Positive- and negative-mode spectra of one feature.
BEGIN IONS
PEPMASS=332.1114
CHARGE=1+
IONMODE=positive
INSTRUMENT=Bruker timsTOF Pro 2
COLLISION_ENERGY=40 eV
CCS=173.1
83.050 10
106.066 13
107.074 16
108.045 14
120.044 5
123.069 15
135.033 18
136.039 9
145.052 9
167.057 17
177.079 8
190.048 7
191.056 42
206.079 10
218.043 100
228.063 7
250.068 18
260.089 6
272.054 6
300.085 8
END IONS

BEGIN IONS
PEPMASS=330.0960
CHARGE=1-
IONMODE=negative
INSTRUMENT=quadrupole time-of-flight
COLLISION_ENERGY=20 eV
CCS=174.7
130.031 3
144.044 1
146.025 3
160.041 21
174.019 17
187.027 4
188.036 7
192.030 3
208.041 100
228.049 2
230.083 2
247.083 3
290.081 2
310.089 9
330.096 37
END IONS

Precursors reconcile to 331.1041 from 332.1114 as [M+H]+; 331.1033 from 330.0960 as [M-H]-.
- Neutral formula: C15H16F3NO4
- Assign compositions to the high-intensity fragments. from the [M+H]+ precursor, 250.068 C10H11F3NO3+, 218.043 C9H7F3NO2+, 191.056 C8H8F3NO+, 167.057 C8H9NO3+, 83.050 C5H7O+
- Structural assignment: COC(=O)c1ccc(NC(=O)C2CCC2)c(OCC(F)(F)F)c1
